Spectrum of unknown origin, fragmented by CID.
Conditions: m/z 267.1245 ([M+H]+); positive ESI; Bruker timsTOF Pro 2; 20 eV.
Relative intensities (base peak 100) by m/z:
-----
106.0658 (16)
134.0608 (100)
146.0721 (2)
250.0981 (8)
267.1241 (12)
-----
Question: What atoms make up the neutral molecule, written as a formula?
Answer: C15H14N4O
Question: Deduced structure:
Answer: CN(Cc1ccc(C(N)=O)cc1)c1ccc(C#N)cn1
